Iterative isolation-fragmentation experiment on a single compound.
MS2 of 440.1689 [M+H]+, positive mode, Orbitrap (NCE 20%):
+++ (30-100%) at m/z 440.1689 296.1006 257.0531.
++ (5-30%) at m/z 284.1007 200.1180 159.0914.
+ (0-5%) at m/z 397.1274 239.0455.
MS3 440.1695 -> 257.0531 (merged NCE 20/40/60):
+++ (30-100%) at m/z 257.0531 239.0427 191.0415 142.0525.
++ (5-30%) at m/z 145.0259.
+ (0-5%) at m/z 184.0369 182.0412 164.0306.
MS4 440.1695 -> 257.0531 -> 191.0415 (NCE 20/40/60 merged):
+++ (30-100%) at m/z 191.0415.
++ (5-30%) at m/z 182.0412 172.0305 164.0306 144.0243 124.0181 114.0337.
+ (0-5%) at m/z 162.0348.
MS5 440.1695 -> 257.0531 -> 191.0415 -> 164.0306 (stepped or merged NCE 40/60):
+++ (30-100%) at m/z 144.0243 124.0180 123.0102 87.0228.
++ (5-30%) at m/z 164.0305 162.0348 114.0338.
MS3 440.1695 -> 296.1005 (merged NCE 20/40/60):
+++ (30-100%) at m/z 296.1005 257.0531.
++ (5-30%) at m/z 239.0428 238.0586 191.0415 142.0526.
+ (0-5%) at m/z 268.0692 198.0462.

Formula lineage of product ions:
C23H21F3N5O+ -(C9H14FN3)-> C14H7F2N2O+ -(C4H2O)-> C10H5F2N2+ -(CHN)-> C9H4F2N+
C23H21F3N5O+ -(C9H8N2)-> C14H13F3N3O+
Formula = C23H20F3N5O
Smiles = N#Cc1ccc(N2CCCN(C(=O)c3ccn(-c4cccc(C(F)(F)F)c4)n3)CC2)cc1
